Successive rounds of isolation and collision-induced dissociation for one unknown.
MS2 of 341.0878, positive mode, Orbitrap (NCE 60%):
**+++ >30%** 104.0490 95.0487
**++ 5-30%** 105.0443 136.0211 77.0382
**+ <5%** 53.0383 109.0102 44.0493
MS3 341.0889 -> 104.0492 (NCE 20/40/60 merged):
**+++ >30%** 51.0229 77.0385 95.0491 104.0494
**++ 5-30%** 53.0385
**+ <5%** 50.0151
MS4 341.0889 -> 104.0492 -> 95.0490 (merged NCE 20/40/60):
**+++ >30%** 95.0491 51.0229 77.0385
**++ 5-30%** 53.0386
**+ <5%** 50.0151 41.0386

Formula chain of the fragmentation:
C17H17N4S2+ -(C10H11N3S2)-> C7H6N+
{"adduct": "[M+H]+", "formula": "C17H16N4S2", "name": "4,5-bis(phenylimino)-1,3-dithiolan-2-one dimethylhydrazone", "smiles": "CN(C)N=C1SC(=Nc2ccccc2)C(=Nc2ccccc2)S1"}
